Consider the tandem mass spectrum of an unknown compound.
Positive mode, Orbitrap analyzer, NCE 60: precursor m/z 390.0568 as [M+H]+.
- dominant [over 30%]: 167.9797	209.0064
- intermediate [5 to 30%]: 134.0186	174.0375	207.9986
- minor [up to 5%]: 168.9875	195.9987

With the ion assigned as [M+H]+, the free molecule has mass 390.0568 - 1.0073 = 389.0495.
98 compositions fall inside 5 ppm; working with C19H16ClNO4S (+1.7 ppm; RDBE 12).
Working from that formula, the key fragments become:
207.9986 C10H7ClNS+, loss of C9H10O4
174.0375 C10H8NS+, loss of C9H9ClO4
Assigned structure Cc1cc(OCc2nc(-c3ccccc3Cl)cs2)ccc1OCC(=O)O; molecular formula C19H16ClNO4S.
